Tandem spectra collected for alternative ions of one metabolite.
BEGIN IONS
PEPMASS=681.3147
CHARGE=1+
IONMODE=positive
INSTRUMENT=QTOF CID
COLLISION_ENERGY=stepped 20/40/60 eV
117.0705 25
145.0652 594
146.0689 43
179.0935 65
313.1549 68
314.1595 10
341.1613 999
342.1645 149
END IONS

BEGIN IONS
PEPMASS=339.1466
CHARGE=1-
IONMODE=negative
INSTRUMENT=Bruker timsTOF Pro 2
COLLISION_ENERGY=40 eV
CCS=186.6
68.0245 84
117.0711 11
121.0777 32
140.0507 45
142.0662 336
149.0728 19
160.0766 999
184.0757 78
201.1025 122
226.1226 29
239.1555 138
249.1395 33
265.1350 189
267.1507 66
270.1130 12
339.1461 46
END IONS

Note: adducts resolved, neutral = 340.1537 from 681.3147 as [2M+H]+, 340.1539 from 339.1466 as [M-H]-.
- Formula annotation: C18H20N4O3
- Note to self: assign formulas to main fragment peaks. from the [2M+H]+ precursor, 341.1613 C18H21N4O3+; 179.0935 C8H11N4O+; 145.0652 C10H9O+
- Can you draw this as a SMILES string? O=C(NC1CC(C(=O)O)CC1n1ccnn1)c1ccc2c(c1)CCC2
